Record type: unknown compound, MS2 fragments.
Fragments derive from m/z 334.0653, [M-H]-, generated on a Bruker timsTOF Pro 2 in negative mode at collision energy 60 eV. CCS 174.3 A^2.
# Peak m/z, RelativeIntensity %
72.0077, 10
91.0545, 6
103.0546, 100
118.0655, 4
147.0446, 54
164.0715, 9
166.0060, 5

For [M-H]- the neutral molecule weighs 334.0653 + 1.0073 = 335.0726.
Of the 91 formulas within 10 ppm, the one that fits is C17H15ClFNO3 (+0.4 ppm, RDBE 10).
Key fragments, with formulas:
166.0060 C8H5ClNO-, loss of C9H9FO2
164.0715 C9H10NO2-, loss of C8H4ClFO
147.0446 C9H7O2-, loss of C8H7ClFNO
118.0655 C8H8N-, loss of C9H6ClFO3
103.0546 C8H7-, loss of C9H7ClFNO3
91.0545 C7H7-, loss of C10H7ClFNO3
72.0077 C2H2NO2-, loss of C15H12ClFO
Structural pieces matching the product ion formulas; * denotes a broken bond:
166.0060 *NC(=O)Cc1c(*)cccc1Cl
164.0715 *NC(Cc1ccccc1)C(=O)O
147.0446 *C(Cc1ccccc1)C(=O)O
118.0655 *NC(*)Cc1ccccc1
These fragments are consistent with (2R)-2-[2-(2-chloro-6-fluorophenyl)acetamido]-3-phenylpropanoic acid, C17H15ClFNO3 (O=C(Cc1c(F)cccc1Cl)NC(Cc1ccccc1)C(=O)O).
